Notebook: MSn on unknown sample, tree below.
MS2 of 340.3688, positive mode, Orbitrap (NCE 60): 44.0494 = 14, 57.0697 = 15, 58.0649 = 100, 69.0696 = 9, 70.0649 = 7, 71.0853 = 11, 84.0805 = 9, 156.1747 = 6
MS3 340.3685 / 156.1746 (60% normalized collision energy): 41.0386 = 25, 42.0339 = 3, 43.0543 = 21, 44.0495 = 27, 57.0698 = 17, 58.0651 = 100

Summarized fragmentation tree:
C21H46N3+, minus C11H24N2 gives C10H22N+
Q: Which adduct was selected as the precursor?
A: [M+H]+
Q: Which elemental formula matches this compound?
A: C21H45N3
Q: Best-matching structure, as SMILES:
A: CCCCC(CC)CN1CN(CC(CC)CCCC)CC(C)(N)C1
Q: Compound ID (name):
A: hexetidine
